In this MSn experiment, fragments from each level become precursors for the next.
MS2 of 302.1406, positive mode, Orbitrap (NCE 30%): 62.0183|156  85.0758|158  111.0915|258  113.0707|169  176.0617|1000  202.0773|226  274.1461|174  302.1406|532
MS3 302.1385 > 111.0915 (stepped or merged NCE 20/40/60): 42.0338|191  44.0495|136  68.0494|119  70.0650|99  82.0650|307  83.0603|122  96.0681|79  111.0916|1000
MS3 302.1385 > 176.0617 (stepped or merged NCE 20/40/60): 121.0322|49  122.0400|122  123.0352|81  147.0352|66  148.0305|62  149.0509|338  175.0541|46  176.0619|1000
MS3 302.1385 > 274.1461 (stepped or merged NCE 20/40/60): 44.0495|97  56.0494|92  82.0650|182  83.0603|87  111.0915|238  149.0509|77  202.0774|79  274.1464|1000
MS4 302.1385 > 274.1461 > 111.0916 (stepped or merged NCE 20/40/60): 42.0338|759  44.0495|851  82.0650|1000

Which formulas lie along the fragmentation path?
C15H17FN5O+ -(C9H6FN3O)-> C6H11N2+
C15H17FN5O+ -(C6H10N2O)-> C9H7FN3+
C15H17FN5O+ -(CO)-> C14H17FN5+ -(C8H6FN3)-> C6H11N2+
adduct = [M+H]+
formula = C15H16FN5O
smiles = O=C1CN(C2CN(c3ncnc4ccc(F)cc34)C2)CCN1
